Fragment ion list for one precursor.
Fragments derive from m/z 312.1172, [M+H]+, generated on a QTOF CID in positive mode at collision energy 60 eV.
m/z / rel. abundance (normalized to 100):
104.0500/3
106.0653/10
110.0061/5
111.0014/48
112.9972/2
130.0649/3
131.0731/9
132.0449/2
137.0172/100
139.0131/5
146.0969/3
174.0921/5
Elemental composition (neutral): C17H17N3OS
Structure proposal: c1c(CC(=O)N2c3ccccc3CCC2C)nc2sccn12
